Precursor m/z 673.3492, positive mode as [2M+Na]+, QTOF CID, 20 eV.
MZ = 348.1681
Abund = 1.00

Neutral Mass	325.1790
Formula	C19H23N3O2
